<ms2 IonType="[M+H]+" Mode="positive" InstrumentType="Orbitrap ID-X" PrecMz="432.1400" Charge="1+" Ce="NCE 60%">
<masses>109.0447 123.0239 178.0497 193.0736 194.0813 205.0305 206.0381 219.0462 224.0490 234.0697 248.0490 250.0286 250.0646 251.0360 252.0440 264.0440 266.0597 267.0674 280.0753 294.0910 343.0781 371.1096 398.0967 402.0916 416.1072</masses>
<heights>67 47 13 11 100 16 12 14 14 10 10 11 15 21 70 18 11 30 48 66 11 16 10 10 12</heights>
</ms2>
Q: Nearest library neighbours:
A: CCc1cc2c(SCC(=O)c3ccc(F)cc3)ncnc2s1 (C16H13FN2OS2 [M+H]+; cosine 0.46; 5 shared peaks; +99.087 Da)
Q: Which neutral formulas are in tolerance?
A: C14H27Cl2N5O6 (-2.6 ppm), C21H22FN3O4S (+2.8 ppm), C14H22F4N5O4P (-4.2 ppm), C22H15F2N7O (+4.9 ppm); 105 CHNOPSFCl formulas within 5 ppm
Q: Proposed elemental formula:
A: C21H22FN3O4S
Q: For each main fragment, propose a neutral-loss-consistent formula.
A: 294.0910 C13H16N3O3S+, 280.0753 C12H14N3O3S+, 264.0440 C11H10N3O3S+, 123.0239 C7H4FO+, 109.0447 C7H6F+
Q: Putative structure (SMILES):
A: CCn1c(SCC(=O)c2ccc(F)cc2)nnc1-c1cc(OC)c(OC)c(OC)c1
